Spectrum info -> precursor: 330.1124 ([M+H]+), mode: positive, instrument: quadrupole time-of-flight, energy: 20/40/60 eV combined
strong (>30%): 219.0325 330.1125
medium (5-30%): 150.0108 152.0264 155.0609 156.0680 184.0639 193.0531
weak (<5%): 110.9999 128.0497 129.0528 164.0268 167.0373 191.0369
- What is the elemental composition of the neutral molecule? C16H16ClN5O
- Which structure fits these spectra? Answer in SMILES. CCn1cc(NC(=O)c2cnn(-c3ccccc3Cl)c2C)cn1
- What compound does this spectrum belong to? 1-(2-chlorophenyl)-N-(1-ethyl-1H-pyrazol-4-yl)-5-methyl-1H-pyrazole-4-carboxamide
